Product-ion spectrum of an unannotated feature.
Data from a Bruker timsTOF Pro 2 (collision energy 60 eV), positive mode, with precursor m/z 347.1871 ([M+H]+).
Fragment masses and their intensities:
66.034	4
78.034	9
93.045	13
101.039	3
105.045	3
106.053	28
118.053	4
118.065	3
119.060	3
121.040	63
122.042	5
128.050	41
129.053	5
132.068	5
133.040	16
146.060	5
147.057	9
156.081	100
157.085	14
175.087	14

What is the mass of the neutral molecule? 346.1794. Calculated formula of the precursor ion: C21H23N4O+. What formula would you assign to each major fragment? 175.087 C10H11N2O+, 156.081 C11H10N+, 147.057 C8H7N2O+, 133.040 C7H5N2O+, 128.050 C9H6N+, 121.040 C6H5N2O+, 106.053 C6H6N2+, 93.045 C5H5N2+. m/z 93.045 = C5H5N2+. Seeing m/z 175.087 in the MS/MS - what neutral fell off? C11H12N2. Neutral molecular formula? C21H22N4O. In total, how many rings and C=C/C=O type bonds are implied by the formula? 13. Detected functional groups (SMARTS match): amide; aniline nitrogen; benzene ring; pyridine. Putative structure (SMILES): O=C(NCCc1ccc2ccccc2n1)c1ccc(NCC2CC2)nc1.
